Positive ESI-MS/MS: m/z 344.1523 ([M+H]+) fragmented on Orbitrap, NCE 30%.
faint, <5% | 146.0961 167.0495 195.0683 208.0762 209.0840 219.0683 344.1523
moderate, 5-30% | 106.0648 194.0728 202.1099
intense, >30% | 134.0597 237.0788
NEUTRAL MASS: 343.1451
FRAGMENTS: 237.0788 C12H14ClN2O+, 134.0597 C8H8NO+, 106.0648 C7H8N+
FORMULA: C19H22ClN3O
RDBE: 10
GROUPS: aniline nitrogen, urea, benzene ring, piperazine, aryl chloride
SMILES: Cc1ccc(N2CCN(C(=O)N(C)c3ccccc3)CC2)cc1Cl
